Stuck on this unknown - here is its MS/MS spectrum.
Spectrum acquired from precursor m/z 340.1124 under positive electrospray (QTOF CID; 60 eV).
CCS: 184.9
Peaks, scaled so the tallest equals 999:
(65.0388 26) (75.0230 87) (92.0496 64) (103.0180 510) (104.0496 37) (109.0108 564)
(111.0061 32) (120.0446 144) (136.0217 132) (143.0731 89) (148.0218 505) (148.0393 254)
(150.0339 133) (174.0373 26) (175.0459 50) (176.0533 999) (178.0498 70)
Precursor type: [M+H]+. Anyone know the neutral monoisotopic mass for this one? 339.1041. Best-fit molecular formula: C18H17N3O2S. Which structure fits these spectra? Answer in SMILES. CC(Cc1nc2ccccc2s1)NC(=O)c1ccc(C(N)=O)cc1.
